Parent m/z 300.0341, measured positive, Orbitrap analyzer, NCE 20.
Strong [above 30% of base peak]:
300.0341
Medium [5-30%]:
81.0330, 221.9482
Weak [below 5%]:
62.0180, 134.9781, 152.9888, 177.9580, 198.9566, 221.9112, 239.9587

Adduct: [M+H-H2O]+
Neutral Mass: 317.0374
Candidate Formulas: C17H13Cl2NO (-0.1 ppm), C8H11F3N3O5P (-4.6 ppm), C10H10Cl2FN7 (+4.8 ppm); 34 CHNOPSFCl formulas within 5 ppm
Formula: C17H13Cl2NO
